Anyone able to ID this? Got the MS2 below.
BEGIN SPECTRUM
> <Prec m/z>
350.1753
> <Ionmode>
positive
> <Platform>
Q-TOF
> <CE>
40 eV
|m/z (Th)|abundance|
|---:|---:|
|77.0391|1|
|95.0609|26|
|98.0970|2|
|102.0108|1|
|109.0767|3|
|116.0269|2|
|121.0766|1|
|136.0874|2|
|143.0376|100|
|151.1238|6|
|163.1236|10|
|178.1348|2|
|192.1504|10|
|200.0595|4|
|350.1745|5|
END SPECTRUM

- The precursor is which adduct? [M+H]+
- Formula: C17H24ClN5O
- SMILES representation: Cc1nn(CC(=O)N2CC(c3cnn(C)c3)C(C)(C)C2)c(C)c1Cl
